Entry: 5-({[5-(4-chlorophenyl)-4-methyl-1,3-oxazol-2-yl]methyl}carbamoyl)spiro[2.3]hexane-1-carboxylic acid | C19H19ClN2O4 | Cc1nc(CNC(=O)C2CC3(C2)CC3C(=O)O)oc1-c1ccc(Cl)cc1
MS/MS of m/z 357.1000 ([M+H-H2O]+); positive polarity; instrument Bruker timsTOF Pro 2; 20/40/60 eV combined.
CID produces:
M/Z  Rel. Int.
206.039  100
137.015  80
77.038  43
79.053  29
357.098  17
109.064  14
